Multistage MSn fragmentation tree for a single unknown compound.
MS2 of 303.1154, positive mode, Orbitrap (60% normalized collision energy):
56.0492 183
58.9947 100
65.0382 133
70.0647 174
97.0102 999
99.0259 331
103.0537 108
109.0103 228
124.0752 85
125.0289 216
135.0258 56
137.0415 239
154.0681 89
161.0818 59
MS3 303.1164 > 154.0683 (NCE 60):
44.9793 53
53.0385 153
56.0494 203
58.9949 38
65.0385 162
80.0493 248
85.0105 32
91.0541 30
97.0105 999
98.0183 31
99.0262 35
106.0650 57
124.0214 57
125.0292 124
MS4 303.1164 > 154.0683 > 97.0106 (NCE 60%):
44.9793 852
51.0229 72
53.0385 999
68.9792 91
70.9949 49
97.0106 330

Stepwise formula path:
C16H19N2O2S+ -(C8H7NO2)-> C8H12NS+ -(C3H7N)-> C5H5S+
1. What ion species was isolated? [M+H]+
2. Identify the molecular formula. C16H18N2O2S
3. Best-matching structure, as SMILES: COc1cccc(NC(=O)NCC2(c3cccs3)CC2)c1
